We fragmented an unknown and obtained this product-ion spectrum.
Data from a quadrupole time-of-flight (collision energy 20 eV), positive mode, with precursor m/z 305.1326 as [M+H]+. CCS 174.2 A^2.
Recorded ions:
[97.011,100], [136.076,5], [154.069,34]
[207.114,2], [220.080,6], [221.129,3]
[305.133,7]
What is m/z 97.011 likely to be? C5H5S+
Which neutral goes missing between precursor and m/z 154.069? C8H9NO2
What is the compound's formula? C16H20N2O2S
Connectivity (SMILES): COc1ccccc1NC(=O)C(C)N(C)Cc1cccs1
